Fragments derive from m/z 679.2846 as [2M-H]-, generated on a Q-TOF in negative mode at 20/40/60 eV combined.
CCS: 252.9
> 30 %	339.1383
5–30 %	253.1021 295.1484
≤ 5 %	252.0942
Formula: C16H24N2O4S
Smiles: CCCS(=O)(=O)NC1CCN(Cc2ccc(C(=O)O)cc2)CC1
